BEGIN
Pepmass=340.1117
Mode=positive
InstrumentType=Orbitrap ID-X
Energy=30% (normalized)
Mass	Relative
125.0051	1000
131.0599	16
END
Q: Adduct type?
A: [M+H]+
Q: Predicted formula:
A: C18H17N3O2S
Q: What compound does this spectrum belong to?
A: 5-[1-(3-METHYLTHIOPHENE-2-CARBONYL)PYRROLIDIN-3-YL]-3-PHENYL-1,2,4-OXADIAZOLE
Q: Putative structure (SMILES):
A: Cc1ccsc1C(=O)N1CCC(c2nc(-c3ccccc3)no2)C1
